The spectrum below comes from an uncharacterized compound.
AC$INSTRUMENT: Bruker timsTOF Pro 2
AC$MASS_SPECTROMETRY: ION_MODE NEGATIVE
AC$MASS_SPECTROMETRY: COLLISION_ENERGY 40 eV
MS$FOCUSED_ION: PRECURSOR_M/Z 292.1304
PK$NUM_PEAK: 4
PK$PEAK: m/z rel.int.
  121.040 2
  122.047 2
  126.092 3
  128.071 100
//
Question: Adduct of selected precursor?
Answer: [M-H]-
Question: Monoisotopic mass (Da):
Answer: 293.1376
Question: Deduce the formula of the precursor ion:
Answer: C14H18N3O4-
Question: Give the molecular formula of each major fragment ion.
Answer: 128.071 C6H10NO2-
Question: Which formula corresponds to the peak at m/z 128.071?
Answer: C6H10NO2-
Question: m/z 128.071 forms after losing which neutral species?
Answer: C8H8N2O2
Question: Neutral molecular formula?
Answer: C14H19N3O4
Question: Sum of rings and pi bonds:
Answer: 7
Question: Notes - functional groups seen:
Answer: carboxylic acid, amide, piperidine
Question: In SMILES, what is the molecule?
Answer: O=C(O)C1CCCCN1C(=O)CCc1nc(C2CC2)no1
